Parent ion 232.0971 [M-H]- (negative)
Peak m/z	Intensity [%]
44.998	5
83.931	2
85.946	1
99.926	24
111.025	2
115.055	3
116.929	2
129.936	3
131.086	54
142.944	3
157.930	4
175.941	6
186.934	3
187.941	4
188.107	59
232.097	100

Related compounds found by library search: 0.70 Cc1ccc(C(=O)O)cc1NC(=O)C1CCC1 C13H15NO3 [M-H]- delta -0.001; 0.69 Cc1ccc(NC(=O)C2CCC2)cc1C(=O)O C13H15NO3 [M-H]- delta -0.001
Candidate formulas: C8H16ClN5O (+0.2 ppm), C8H15F4NO2 (+2.1 ppm), C13H15NO3 (-3.5 ppm); 6 CHNOPSFCl formulas within 5 ppm
Write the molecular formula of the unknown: C13H15NO3
What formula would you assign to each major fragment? 188.107 C12H14NO-, 131.086 C10H11-, 44.998 CHO2-
Assigned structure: CN1C(=O)CCC(C(=O)O)C1c1ccccc1
Instrument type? Orbitrap ID-X, MSn scans merged into one pseudo-MS2
CE: merged NCE 20/30/40/60
